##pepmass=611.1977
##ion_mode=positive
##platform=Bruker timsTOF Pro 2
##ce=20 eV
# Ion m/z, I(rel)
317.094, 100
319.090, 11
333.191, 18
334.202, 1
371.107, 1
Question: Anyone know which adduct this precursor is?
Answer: [2M+Na]+
Question: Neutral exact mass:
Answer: 294.1038
Question: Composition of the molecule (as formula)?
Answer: C14H18N2O3S
